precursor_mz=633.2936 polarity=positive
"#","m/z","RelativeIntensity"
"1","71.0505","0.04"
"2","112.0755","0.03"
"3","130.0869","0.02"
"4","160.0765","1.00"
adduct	[2M+H]+
neutral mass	316.1423
formula	C17H20N2O4
smiles	COc1ccc2[nH]cc(CC(=O)NC3CC(CC(=O)O)C3)c2c1
instrument	Bruker timsTOF Pro 2
collision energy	60 eV
ccs	249.9
